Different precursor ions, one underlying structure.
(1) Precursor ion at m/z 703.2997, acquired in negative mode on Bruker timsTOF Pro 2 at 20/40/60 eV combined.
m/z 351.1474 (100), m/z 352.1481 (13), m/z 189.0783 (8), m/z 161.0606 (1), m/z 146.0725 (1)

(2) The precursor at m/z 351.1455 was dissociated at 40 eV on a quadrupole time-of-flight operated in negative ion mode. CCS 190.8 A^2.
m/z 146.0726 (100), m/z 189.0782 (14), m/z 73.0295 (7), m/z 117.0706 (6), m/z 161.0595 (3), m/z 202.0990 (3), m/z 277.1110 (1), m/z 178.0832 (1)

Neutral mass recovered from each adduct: 352.1535 from 703.2997 as [2M-H]-, 352.1528 from 351.1455 as [M-H]-.
Question: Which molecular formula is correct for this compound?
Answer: C19H20N4O3
Question: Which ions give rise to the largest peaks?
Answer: from the [2M-H]- precursor, 351.1474 C19H19N4O3-; 189.0783 C9H9N4O-
Question: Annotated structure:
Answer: Cc1cc2ncc(C(=O)NC(c3ccccc3)C(C)C(=O)O)c(C)n2n1
